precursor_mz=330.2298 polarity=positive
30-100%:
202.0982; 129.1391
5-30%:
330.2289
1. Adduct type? [M+H]+
2. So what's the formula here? C18H27N5O
3. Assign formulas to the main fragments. 202.0982 C11H12N3O+, 129.1391 C7H17N2+
4. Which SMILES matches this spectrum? CN(C)CC1CCN(C(=O)NCCCc2nc3ccccc3[nH]2)C1
5. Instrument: Bruker timsTOF Pro 2
6. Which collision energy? 20 eV
7. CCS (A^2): 188.8
